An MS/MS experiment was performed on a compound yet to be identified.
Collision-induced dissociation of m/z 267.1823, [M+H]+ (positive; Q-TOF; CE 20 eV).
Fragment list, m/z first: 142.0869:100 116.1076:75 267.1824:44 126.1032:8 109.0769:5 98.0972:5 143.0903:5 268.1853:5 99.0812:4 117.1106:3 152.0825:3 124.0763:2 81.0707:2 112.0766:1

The [M+H]+ assignment implies a neutral mass of 267.1823 - 1.0073 = 266.1750 Da.
A 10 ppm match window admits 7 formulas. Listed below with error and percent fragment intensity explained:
C10H23FN4O3 -1.5 ppm, 42%
C13H22N4O2 +2.8 ppm, 94%
C11H27N2O3P -3.4 ppm, 46%
C10H26N4O2S -9.9 ppm, 41%
Final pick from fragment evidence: C13H22N4O2, at +2.8 ppm, RDBE 5.
Sub-formulas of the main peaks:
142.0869 C7H12NO2+, loss of C6H11N3
126.1032 C6H12N3+, loss of C7H11NO2
116.1076 C6H14NO+, loss of C7H9N3O
109.0769 C6H9N2+, loss of C7H14N2O2
98.0972 C6H12N+, loss of C7H11N3O2
Note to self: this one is Cn1cc(CCNC(=O)N2CCC(CO)CC2)cn1, C13H22N4O2.
